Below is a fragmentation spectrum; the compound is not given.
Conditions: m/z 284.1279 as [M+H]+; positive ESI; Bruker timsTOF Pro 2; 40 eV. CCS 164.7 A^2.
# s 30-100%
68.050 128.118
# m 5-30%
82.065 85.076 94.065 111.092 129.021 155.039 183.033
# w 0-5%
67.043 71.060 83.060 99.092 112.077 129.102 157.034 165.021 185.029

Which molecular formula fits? C12H18ClN5O. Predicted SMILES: CC(C(=O)Nc1ccc(Cl)cn1)N1CC(N)C(N)C1. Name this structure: rac-N-(5-chloropyridin-2-yl)-2-[(3R,4R)-3,4-diaminopyrrolidin-1-yl]propanamide.
